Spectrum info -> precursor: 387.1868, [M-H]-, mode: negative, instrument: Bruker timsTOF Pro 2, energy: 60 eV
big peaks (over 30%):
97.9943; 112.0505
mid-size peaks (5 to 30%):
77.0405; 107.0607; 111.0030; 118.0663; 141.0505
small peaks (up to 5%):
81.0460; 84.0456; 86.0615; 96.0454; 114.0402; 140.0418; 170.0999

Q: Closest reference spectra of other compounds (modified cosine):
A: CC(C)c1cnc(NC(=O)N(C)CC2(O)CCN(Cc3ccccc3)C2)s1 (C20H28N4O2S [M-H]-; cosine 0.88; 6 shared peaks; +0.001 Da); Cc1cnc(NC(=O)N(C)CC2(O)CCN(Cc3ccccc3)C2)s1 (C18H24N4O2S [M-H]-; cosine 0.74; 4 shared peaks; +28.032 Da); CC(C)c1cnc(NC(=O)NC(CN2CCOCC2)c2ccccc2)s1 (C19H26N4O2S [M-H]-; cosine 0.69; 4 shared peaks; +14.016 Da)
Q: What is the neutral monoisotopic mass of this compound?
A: 388.1933
Q: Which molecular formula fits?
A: C20H28N4O2S
Q: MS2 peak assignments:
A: 141.0505 C6H9N2S-, 111.0030 C4H3N2S-, 107.0607 C6H7N2-, 97.9943 C3H2N2S-, 77.0405 C6H5-
Q: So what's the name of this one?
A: 1-[(1-benzyl-3-hydroxypyrrolidin-3-yl)methyl]-1-methyl-3-(5-propyl-1,3-thiazol-2-yl)urea
Q: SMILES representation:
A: CCCc1cnc(NC(=O)N(C)CC2(O)CCN(Cc3ccccc3)C2)s1
